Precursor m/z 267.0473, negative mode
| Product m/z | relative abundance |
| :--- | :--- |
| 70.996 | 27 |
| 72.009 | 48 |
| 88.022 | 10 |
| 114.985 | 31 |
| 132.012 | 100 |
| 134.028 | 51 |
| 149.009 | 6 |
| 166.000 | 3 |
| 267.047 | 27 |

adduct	[M-H]-
neutral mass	268.0551
formula	C8H16N2O4S2
fragments	134.028 C4H8NO2S-, 132.012 C4H6NO2S-, 72.009 C2H2NO2-
class	Carboxylic acids and derivatives / Amino acids, peptides, and analogues
np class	Amino acids and Peptides; Small peptides
groups	carboxylic acid, primary amine
smiles	NC(CCSSCCC(N)C(=O)O)C(=O)O
reported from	Homo sapiens
instrument	Orbitrap ID-X
collision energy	merged NCE 15/20/60
